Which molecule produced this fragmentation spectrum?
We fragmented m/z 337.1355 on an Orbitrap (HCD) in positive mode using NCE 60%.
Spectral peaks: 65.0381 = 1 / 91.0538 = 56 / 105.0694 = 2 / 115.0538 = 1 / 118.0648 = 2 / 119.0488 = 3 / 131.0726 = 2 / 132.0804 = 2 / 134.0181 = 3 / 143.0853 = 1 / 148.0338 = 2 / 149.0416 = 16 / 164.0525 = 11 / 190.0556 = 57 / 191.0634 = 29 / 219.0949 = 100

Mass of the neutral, [M+H]+ basis: 337.1355 - 1.0073 = 336.1282 Da
Accurate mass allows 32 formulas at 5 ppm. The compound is C20H20N2OS (-4.2 ppm, 12 rings plus double bonds).
Top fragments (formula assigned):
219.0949 C12H15N2S+, loss of C8H6O
191.0634 C10H11N2S+, loss of C10H10O
190.0556 C10H10N2S+, loss of C10H11O
119.0488 C8H7O+, loss of C12H14N2S
91.0538 C7H7+, loss of C13H14N2OS; benzyl/tropylium
Substructures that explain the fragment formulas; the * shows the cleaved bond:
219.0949 *N(CC)c1nc(-c2ccc(C)cc2)cs1
191.0634 *N(*)c1nc(-c2ccc(C)cc2)cs1
190.0556 *N(*)c1nc(-c2ccc(C)cc2)cs1
119.0488 *C(=O)Cc1ccccc1
Compound: CCN(C(=O)Cc1ccccc1)c1nc(-c2ccc(C)cc2)cs1; Formula: C20H20N2OS
